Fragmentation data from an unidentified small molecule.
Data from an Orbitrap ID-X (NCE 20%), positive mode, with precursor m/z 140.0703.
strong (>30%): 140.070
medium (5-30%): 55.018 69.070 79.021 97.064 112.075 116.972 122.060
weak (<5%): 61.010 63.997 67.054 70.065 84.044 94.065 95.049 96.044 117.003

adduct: [M+H-H2O]+
neutral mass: 157.0739
precursor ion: C7H10NO2+
fragments: 122.060 C7H8NO+, 112.075 C6H10NO+, 97.064 C6H9O+
neutral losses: H2O (water) to 122.060; CO (carbon monoxide) to 112.075; CHNO (isocyanic acid) to 97.064
diagnostic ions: 70.065 = pyrrolinium (proline/pyrrolidine immonium)
formula: C7H11NO3
rdbe: 3
class: Pyrrolidines
groups: carboxylic acid, lactam
smiles: O=C(O)CCC1CCC(=O)N1
